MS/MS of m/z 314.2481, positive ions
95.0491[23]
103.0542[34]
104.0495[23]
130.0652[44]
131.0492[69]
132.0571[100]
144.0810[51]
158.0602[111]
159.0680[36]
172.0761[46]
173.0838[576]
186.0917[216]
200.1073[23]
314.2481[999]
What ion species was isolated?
[M+H]+
Neutral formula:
C21H31NO
Which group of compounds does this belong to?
Organoheterocyclic compounds > Quinolines and derivatives > Quinolones and derivatives
Structural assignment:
C(CCCCCCCCC)Cc1cc(=O)c2ccccc2n1C
Compound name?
1-Methyl-2-undecylquinolin-4(1H)-one
Instrument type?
Orbitrap ID-X, MSn scans merged into one pseudo-MS2
Which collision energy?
merged NCE 20/40/60/75
